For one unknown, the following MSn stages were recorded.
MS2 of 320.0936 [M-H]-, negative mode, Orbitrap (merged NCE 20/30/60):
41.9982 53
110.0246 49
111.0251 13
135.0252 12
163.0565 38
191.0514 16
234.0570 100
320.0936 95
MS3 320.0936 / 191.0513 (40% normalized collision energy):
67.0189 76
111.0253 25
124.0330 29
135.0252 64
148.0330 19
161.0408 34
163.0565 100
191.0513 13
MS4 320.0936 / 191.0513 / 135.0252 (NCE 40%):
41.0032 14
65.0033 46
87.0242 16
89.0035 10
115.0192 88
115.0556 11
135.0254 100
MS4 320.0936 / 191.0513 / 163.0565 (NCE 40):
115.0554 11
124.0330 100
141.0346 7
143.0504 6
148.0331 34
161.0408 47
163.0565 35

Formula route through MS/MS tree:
C16H15FNO5-, minus C5H7NO3 gives C11H8FO2-, minus C3H4O gives C8H4FO-
C16H15FNO5-, minus C5H7NO3 gives C11H8FO2-, minus CO gives C10H8FO-
Predicted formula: C16H16FNO5. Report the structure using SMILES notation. CC(CC(=O)O)NC(=O)c1ccc(COc2ccc(F)cc2)o1.
